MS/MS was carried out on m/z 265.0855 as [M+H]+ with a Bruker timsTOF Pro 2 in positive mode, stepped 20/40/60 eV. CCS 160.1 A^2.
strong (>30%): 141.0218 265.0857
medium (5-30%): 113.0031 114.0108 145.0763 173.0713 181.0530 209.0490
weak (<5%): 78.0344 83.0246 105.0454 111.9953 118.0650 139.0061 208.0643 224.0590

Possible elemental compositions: C9H13F5O3 (-1.0 ppm), C12H13ClN4O (+1.6 ppm), C12H12F4O2 (+3.3 ppm), C13H8N6O (+8.6 ppm); 29 CHNOPSFCl formulas within 10 ppm. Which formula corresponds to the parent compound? C12H13ClN4O. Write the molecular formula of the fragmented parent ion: C12H14ClN4O+. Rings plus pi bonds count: 8. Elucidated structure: C1(c2nc(C)no2)CCN(c2ccncc2Cl)C1.
